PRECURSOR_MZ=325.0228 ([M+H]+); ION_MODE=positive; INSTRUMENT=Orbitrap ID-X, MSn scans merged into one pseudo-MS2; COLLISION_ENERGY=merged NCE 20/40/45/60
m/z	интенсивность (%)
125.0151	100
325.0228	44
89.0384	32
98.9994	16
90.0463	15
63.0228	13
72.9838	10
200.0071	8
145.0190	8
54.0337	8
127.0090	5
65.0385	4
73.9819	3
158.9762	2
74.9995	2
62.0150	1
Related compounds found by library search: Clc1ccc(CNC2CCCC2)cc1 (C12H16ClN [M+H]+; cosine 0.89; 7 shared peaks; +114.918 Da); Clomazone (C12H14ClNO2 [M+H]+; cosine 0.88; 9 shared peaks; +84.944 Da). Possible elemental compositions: C14H13ClN2OS2 (-0.8 ppm), C12H9FN4O2S2 (+1.3 ppm), C13H9ClN2O6 (+1.9 ppm), C17H6F2N2OS (-4.2 ppm); 57 CHNOPSFCl formulas within 5 ppm. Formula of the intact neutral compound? C14H13ClN2OS2. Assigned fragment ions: 200.0071 C7H8N2OS2+, 125.0151 C7H6Cl+, 90.0463 C7H6+, 89.0384 C7H5+. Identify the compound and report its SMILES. Cn1c(SCc2ccccc2Cl)nc2c(c1=O)SCC2.
